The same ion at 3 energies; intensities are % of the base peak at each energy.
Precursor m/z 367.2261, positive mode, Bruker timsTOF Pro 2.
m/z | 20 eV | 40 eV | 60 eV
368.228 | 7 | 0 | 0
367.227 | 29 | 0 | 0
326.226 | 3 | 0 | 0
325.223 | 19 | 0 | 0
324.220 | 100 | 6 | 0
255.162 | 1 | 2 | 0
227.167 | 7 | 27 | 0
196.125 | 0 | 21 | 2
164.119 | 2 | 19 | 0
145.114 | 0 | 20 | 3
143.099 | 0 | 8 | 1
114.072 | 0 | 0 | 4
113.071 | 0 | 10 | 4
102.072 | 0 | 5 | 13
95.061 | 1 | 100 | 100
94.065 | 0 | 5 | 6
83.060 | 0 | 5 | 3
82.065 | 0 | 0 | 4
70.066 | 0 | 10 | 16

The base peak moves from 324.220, C16H27FN5O+, at the lowest energy to 95.061, C5H7N2+, at the highest.
Adduct: [M+H]+
Fragments: 324.220 C16H27FN5O+; 227.167 C11H20FN4+; 196.125 C10H15FN3+; 145.114 C7H14FN2+; 102.072 C5H9FN+; 95.061 C5H7N2+; 70.066 C4H8N+
Formula: C17H27FN6O2
Smiles: CN(CC1CC(F)CN1Cc1nccn1C)C(=O)C1CCCN1C(N)=O
